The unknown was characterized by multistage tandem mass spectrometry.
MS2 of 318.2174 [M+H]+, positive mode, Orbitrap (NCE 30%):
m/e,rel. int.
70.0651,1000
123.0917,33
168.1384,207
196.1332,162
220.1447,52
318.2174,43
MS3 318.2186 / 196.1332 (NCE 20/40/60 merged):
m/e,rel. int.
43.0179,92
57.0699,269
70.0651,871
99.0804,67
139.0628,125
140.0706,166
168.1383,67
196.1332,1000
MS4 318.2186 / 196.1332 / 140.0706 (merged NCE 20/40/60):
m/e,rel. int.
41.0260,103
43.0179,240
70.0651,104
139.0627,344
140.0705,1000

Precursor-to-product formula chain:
C18H28N3O2+, minus C7H10N2 gives C11H18NO2+, minus C4H8 gives C7H10NO2+
{"formula": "C18H27N3O2", "smiles": "CCc1cccnc1NC(=O)C1CCCN1C(=O)CC(C)(C)C", "name": "1-(3,3-dimethylbutanoyl)-N-(3-ethylpyridin-2-yl)pyrrolidine-2-carboxamide"}
